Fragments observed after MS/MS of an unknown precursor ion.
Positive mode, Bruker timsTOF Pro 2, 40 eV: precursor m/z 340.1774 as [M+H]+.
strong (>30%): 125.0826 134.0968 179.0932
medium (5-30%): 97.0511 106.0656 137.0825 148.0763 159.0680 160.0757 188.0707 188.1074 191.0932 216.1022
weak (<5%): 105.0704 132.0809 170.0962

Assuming [M+H]+, what neutral mass results? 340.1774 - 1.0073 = 339.1701 Da.
Taking C18H21N5O2 from the 33 candidates at 10 ppm (+1.8 ppm error, RDBE 11).
Product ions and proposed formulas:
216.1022 C13H14NO2+, loss of C5H8N4
191.0932 C9H11N4O+, loss of C9H11NO
188.0707 C11H10NO2+, loss of C7H12N4
179.0932 C8H11N4O+, loss of C10H11NO
160.0757 C10H10NO+, loss of C8H12N4O
134.0968 C9H12N+, loss of C9H10N4O2
125.0826 C5H9N4+, loss of C13H13NO2
Fragments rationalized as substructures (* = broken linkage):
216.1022 *C(=O)C1CC(=O)N(c2cccc(CC)c2)C1
191.0932 *CC(C*)C(=O)N1CCCn2ncnc21
188.0707 *C(=O)C1CC(=O)N(c2cccc(*)c2)C1
134.0968 *CN(*)c1cccc(CC)c1
Identification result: 1-(3-ethylphenyl)-4-{4H,5H,6H,7H-[1,2,4]triazolo[1,5-a]pyrimidine-4-carbonyl}pyrrolidin-2-one (C18H21N5O2) with SMILES CCc1cccc(N2CC(C(=O)N3CCCn4ncnc43)CC2=O)c1.
